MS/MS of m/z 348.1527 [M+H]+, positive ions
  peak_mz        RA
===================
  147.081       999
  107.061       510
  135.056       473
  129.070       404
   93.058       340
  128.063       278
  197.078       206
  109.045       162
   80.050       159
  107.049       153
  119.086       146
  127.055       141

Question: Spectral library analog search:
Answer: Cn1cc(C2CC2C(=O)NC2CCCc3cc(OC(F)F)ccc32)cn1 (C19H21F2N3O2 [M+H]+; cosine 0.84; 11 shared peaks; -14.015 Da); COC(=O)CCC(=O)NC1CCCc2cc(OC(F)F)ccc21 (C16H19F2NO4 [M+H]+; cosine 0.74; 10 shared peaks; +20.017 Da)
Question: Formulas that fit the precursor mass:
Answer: C10H21ClF3N7O (+1.7 ppm), C18H19F2N3O2 (+2.6 ppm), C10H18FN9O4 (-3.3 ppm), C10H23F2N5O4S (+4.4 ppm), C13H28ClFNO4P (+7.4 ppm); 60 CHNOPSFCl formulas within 10 ppm
Question: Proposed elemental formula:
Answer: C18H19F2N3O2
Question: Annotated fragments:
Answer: 197.078 C11H11F2O+, 107.049 C7H7O+, 80.050 C5H6N+
Question: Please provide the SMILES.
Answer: O=C(NCc1ccncc1)NC1CCCc2cc(OC(F)F)ccc21
Question: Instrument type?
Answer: Bruker timsTOF Pro 2
Question: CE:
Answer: 60 eV
Question: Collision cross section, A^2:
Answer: 174.1
